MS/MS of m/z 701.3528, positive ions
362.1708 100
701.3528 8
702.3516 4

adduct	[2M+Na]+
formula	C17H21N7O
instrument	Bruker timsTOF Pro 2
collision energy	stepped 20/40/60 eV
ccs	263.6
